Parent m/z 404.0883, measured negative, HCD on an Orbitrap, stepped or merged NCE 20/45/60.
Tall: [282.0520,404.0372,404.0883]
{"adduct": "[M-H]-", "formula": "C21H15N3O6", "fragments": "282.0520 C14H8N3O4-", "name": "N-{6-[(1,3-benzodioxol-5-ylcarbonyl)amino]-2-pyridinyl}-1,3-benzodioxole-5-carboxamide", "smiles": "O=C(Nc1cccc(NC(=O)c2ccc3c(c2)OCO3)n1)c1ccc2c(c1)OCO2"}
